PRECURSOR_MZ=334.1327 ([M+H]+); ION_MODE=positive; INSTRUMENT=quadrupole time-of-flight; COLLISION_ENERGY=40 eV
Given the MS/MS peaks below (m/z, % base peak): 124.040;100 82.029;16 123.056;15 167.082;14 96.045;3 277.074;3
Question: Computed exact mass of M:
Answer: 333.1244
Question: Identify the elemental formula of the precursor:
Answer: C17H21ClN3O2+
Question: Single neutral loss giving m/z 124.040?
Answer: C11H15ClN2
Question: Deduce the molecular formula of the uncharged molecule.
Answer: C17H20ClN3O2
Question: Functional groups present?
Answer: amide; aniline nitrogen; benzene ring; piperazine; aryl chloride
Question: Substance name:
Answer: 4-(3-chlorophenyl)-1-(2,5-dimethyl-1,3-oxazole-4-carbonyl)-2-methylpiperazine
Question: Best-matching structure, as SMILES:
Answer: Cc1nc(C(=O)N2CCN(c3cccc(Cl)c3)CC2C)c(C)o1
